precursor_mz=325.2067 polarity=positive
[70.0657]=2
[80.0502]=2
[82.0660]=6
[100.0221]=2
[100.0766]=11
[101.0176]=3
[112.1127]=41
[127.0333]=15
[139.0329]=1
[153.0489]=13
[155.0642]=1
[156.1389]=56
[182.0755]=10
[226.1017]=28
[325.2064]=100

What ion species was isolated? [M+H]+
Calculate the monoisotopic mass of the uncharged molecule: 324.1984
Formula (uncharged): C16H28N4OS
Parent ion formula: C16H29N4OS+
Interpreted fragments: 226.1017 C10H16N3OS+, 156.1389 C9H18NO+, 112.1127 C7H14N+
Proposed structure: C1CC(C)CCN1CC(O)CN1CCN(c2nccs2)CC1
Instrument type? Bruker timsTOF Pro 2
Energy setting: stepped 20/40/60 eV
